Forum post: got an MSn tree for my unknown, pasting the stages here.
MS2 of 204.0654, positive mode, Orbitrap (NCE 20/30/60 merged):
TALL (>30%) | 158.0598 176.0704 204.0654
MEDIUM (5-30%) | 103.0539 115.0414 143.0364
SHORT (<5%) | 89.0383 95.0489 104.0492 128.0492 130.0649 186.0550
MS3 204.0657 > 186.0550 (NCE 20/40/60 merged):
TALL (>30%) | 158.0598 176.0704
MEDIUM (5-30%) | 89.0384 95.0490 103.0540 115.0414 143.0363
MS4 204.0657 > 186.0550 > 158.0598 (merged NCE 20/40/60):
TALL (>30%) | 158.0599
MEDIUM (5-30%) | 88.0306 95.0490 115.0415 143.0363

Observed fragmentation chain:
C11H10NO3+ -(H2O)-> C11H8NO2+ -(CO)-> C10H8NO+
1. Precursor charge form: [M+H]+
2. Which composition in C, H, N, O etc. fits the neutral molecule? C11H9NO3
3. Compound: 6-methoxyquinoline-2-carboxylic Acid
4. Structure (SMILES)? COc1ccc2nc(C(=O)O)ccc2c1
